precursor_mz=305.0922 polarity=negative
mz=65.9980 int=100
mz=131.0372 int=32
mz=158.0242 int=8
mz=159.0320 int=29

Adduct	[M-H]-
Formula	C18H14N2O3
Precursor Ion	C18H13N2O3-
Class	Cinnamic acids and derivatives / Hydroxycinnamic acids and derivatives
Groups	amide, phenol, nitrile, benzene ring
Name	Tyrphostin AG 528
Smiles	N#CC(=Cc1ccc(O)c(O)c1)C(=O)N1CCc2ccccc21
Instrument	Orbitrap ID-X
Collision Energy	60% (normalized)
